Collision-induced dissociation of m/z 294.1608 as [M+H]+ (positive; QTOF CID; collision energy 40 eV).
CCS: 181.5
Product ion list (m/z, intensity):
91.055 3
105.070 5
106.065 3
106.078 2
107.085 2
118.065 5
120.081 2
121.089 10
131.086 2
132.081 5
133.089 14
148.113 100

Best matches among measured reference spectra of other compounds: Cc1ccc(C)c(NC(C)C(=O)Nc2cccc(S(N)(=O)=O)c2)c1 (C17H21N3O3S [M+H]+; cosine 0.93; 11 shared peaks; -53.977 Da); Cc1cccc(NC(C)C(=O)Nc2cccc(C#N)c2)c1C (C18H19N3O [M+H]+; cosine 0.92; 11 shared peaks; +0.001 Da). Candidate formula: C18H19N3O. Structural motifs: amide, aniline nitrogen, nitrile, benzene ring. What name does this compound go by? N-(3-cyanophenyl)-2-[(3,5-dimethylphenyl)amino]propanamide. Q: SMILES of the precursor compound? Cc1cc(C)cc(NC(C)C(=O)Nc2cccc(C#N)c2)c1.
